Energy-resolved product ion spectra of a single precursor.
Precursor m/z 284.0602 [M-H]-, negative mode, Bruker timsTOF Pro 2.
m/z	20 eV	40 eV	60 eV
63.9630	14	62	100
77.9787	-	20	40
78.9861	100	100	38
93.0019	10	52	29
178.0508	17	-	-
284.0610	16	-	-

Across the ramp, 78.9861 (CH3O2S-) is the base peak at the low end and 63.9630 (O2S-) at the high end.
fragments: 178.0508 C9H8NO3-; 93.0019 C2H5O2S-; 78.9861 CH3O2S-; 77.9787 CH2O2S-; 63.9630 O2S-
formula: C12H15NO5S
smiles: COC(=O)c1ccc(C(=O)NCCS(C)(=O)=O)cc1
